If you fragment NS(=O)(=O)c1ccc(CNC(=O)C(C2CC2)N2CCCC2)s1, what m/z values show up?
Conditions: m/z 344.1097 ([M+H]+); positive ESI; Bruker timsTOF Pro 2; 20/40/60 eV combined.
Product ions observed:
112.0222 = 6
124.1126 = 100
175.9840 = 2
344.1105 = 32
CCS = 182.5
